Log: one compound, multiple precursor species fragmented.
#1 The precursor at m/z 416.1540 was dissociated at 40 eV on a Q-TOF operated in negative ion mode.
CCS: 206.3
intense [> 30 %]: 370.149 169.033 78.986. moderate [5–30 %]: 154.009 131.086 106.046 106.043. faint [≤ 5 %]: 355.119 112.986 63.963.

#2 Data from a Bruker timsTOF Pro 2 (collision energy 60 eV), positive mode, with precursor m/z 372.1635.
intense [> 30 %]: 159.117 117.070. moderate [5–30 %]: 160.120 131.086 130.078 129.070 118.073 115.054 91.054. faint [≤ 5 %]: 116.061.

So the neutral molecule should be 371.1558 from 416.1540 as [M+HCOO]-, 371.1562 from 372.1635 as [M+H]+.
Q: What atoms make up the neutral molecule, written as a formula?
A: C21H25NO3S
Q: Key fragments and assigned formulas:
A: from the [M+HCOO]- precursor, 370.149 C21H24NO3S-, 169.033 C8H9O2S-, 154.009 C7H6O2S-, 131.086 C10H11-, 78.986 CH3O2S-
Q: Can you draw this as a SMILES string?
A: N(C(=O)c1ccc(C)c(S(C)(=O)=O)c1)C(C)c1ccc2c(c1)CCCC2
Q: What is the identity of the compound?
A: 3-methanesulfonyl-4-methyl-N-[1-(5,6,7,8-tetrahydronaphthalen-2-yl)ethyl]benzamide
